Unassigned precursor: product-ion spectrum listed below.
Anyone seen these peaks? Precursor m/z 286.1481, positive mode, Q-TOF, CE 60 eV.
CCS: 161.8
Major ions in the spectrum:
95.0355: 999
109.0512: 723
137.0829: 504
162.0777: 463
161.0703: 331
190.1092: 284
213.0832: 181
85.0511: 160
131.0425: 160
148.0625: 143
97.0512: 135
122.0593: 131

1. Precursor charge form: [M+H]+
2. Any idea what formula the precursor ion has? C12H18F2N5O+
3. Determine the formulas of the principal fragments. 190.1092 C9H12N5+, 162.0777 C7H8N5+
4. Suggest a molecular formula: C12H17F2N5O
5. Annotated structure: c1(N(CCO)CC(F)F)cc(CCC)nc2ncnn12
